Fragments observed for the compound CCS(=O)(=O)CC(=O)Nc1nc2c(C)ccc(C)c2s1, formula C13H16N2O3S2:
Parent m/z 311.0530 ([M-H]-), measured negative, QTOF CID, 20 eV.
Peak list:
m/z          intensity    annotation
78.987       16           CH3O2S-
107.018      40           C3H7O2S-
132.997      42           C4H5O3S-
177.049      82           C9H9N2S-
311.054      100          C13H15N2O3S2-
